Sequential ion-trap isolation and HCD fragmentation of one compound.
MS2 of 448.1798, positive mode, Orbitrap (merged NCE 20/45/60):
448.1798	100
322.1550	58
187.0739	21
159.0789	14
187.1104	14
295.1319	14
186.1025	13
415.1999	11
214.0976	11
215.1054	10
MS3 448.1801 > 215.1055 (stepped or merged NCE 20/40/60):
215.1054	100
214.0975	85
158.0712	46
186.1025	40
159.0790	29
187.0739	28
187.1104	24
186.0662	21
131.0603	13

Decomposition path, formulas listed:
C24H26N5O2S+ -(C12H13N2OS)-> C12H13N3O+
Question: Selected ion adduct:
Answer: [M+H]+
Question: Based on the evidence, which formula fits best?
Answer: C24H25N5O2S
Question: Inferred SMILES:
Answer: CCn1c(CSc2nccc(C)n2)nc2cc(NC(=O)COc3cccc(C)c3)ccc21
